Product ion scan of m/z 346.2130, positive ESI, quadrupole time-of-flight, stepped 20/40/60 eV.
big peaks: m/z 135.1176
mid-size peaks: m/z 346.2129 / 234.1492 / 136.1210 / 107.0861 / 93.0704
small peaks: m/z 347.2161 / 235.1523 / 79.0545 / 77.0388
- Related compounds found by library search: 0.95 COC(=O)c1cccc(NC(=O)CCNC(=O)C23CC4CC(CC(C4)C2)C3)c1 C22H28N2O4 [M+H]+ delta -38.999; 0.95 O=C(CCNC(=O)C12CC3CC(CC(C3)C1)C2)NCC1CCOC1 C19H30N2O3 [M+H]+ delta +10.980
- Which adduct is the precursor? [M+H]+
- Candidate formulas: C19H27N3O3 (+1.4 ppm), C9H25F2N9O3 (+2.6 ppm), C17H24FN7 (-5.8 ppm), C16H28F5NO (-9.8 ppm); 27 CHNOPSFCl formulas within 10 ppm
- Neutral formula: C19H27N3O3
- What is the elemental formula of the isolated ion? C19H28N3O3+
- What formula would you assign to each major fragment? 234.1492 C14H20NO2+; 135.1176 C10H15+; 107.0861 C8H11+; 93.0704 C7H9+; 79.0545 C6H7+
- Deduced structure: Cc1noc(C)c1NC(=O)CCNC(=O)C12CC3CC(CC(C3)C1)C2
